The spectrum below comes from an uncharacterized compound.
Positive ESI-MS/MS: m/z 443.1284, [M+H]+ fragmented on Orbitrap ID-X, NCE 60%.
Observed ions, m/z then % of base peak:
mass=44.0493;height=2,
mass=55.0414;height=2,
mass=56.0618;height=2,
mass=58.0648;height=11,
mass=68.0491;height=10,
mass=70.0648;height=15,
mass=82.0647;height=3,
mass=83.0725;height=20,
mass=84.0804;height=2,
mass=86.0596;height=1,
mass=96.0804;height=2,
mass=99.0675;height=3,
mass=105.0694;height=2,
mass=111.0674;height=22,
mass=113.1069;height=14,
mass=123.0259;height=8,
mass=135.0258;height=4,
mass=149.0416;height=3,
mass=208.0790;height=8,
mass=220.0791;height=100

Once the [M+H]+ adduct is accounted for, M = 443.1284 - 1.0073 = 442.1211 Da.
Mass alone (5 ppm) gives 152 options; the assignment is C22H23ClN4O2S, error -4.3 ppm, RDBE 13.
Reading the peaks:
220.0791 C12H14NOS+, loss of C10H10ClN3O
208.0790 C11H14NOS+, loss of C11H10ClN3O
113.1069 C6H13N2+, loss of C16H11ClN2O2S
83.0725 C5H9N+, loss of C17H15ClN3O2S
70.0648 C4H8N+, loss of C18H16ClN3O2S
68.0491 C4H6N+, loss of C18H18ClN3O2S
58.0648 C3H8N+, loss of C19H16ClN3O2S
On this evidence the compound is 1-(4-{[3-(4-CHLOROPHENYL)-1,2,4-OXADIAZOL-5-YL]METHYL}-1,4-DIAZEPAN-1-YL)-2-(PHENYLSULFANYL)ETHAN-1-ONE (C22H23ClN4O2S), SMILES O=C(CSc1ccccc1)N1CCCN(Cc2nc(-c3ccc(Cl)cc3)no2)CC1.
